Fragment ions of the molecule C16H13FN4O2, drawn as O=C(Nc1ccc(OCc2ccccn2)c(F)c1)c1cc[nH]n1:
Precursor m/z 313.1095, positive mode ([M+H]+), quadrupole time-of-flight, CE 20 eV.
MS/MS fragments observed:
92.0497  2
93.0575  83
95.0243  8
198.0788  3
199.0872  37
202.0672  2
219.0935  40
225.0661  6
293.1039  100
295.1025  8
313.1100  68
Ion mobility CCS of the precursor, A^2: 176.9
